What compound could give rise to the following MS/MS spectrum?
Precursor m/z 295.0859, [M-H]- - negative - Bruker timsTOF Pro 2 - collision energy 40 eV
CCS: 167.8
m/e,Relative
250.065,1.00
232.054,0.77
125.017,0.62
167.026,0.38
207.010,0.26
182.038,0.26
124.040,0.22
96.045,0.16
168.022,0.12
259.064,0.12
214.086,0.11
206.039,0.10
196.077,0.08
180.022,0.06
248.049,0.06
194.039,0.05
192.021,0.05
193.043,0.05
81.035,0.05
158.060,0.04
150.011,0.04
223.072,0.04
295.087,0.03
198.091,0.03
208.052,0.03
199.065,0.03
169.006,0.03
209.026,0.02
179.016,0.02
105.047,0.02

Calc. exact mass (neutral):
296.0928
Molecular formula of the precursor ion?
C14H16ClN2O3-
MS2 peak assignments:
250.065 C13H13ClNO2-; 232.054 C13H11ClNO-; 182.038 C9H9ClNO-; 168.022 C8H7ClNO-; 167.026 C9H8ClO-; 125.017 C7H6Cl-; 124.040 C6H6NO2-; 96.045 C5H6NO-
Ion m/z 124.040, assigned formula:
C6H6NO2-
Losses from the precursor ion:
CH3NO (formamide (or NH3 + CO)) to 250.065
Which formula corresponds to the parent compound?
C14H17ClN2O3
Ring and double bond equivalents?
7
Functional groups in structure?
amide; alcohol; benzene ring; piperidine; aryl chloride
Connectivity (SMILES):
Cc1cc(C(=O)N2CCCC(O)(C(N)=O)C2)ccc1Cl
